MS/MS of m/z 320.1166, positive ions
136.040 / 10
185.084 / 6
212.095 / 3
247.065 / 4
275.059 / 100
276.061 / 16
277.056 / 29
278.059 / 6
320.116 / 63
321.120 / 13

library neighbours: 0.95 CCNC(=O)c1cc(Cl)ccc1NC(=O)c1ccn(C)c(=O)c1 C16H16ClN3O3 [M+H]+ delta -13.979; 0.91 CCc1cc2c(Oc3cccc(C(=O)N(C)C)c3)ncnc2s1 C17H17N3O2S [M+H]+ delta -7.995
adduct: [M+H]+
neutral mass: 319.1088
formula: C16H18ClN3O2
fragments: 275.059 C14H12ClN2O2+, 185.084 C9H14ClN2+, 136.040 C7H6NO2+
name: N-{4-chloro-3-[(dimethylamino)methyl]phenyl}-6-methyl-2-oxo-1,2-dihydropyridine-3-carboxamide
smiles: Cc1ccc(C(=O)Nc2ccc(Cl)c(CN(C)C)c2)c(=O)[nH]1
instrument: Bruker timsTOF Pro 2
collision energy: 20 eV
ccs: 178.7
